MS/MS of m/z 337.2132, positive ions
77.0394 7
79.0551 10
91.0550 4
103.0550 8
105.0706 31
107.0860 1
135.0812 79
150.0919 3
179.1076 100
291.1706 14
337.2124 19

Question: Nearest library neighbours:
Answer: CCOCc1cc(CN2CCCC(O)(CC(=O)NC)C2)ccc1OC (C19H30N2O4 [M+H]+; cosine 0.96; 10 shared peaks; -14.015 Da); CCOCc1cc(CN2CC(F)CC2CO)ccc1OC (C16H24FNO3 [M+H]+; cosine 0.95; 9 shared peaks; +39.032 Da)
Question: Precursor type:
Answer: [M+H]+
Question: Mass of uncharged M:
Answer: 336.2049
Question: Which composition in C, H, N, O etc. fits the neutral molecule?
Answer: C18H28N2O4
Question: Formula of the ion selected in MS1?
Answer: C18H29N2O4+
Question: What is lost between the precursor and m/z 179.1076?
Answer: C7H14N2O2
Question: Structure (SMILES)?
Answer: CCOCc1cc(CN2CCCC(O)(CC(N)=O)C2)ccc1OC
Question: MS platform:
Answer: Bruker timsTOF Pro 2
Question: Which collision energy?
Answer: 20/40/60 eV combined
Question: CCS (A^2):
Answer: 185.1
